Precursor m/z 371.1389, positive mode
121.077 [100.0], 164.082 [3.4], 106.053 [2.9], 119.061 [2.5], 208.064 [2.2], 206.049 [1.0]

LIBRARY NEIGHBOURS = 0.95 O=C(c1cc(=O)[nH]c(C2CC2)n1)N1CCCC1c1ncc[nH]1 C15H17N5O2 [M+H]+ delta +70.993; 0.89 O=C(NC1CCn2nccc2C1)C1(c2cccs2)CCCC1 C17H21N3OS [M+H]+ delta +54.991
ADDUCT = [M+H]+
CANDIDATE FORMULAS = C18H19ClN6O (+2.0 ppm), C11H23F5N4S2 (+8.6 ppm), C9H20F2N10S2 (+9.3 ppm), C14H21F3N2O6 (-9.6 ppm); 107 CHNOPSFCl formulas within 10 ppm
FORMULA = C18H19ClN6O
FRAGMENTS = 164.082 C8H10N3O+, 121.077 C7H9N2+
GROUPS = amide, pyridine, imidazole, pyrazole, aryl chloride
SMILES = Cc1cc(C)n(-c2ccc(Cl)c(C(=O)NC3CCn4ccnc4C3)n2)n1
INSTRUMENT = Bruker timsTOF Pro 2
COLLISION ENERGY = 40 eV
CCS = 189.3
